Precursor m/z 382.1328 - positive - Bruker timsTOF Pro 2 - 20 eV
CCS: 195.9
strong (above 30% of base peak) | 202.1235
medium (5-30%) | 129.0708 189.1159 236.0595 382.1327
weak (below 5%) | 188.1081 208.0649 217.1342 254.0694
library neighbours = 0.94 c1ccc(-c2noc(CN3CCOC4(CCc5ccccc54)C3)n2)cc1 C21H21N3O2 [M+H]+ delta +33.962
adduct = [M+H]+
formula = C21H20ClN3O2
fragments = 236.0595 C11H11ClN3O+; 202.1235 C13H16NO+; 129.0708 C10H9+
groups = tertiary amine, benzene ring, morpholine, aryl chloride
smiles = Clc1ccc(-c2noc(CN3CCOC4(CCc5ccccc54)C3)n2)cc1
